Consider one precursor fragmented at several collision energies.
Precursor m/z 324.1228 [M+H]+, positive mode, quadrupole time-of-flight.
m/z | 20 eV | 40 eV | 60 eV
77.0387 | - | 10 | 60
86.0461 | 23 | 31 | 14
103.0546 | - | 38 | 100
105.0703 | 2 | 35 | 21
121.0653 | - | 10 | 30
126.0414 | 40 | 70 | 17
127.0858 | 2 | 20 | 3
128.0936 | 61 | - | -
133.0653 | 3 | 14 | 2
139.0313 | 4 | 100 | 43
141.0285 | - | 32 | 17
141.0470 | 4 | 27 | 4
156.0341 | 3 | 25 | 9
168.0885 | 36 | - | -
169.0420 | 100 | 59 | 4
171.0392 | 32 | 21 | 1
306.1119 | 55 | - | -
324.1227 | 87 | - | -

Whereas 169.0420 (C9H10ClO+) is the most intense fragment under gentle conditions, 103.0546 (C8H7+) prevails under harsh ones.
Major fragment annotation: 306.1119 C14H17ClN5O+, 169.0420 C9H10ClO+, 168.0885 C6H10N5O+, 141.0470 C8H10Cl+, 139.0313 C8H8Cl+, 133.0653 C9H9O+, 128.0936 C4H10N5+, 126.0414 C3H4N5O+. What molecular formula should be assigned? C14H18ClN5O2. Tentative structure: CCCn1nnc(NC(=O)COc2cc(C)c(Cl)c(C)c2)n1. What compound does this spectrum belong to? 2-(4-chloro-3,5-dimethylphenoxy)-N-(2-propyl-2H-1,2,3,4-tetrazol-5-yl)acetamide.
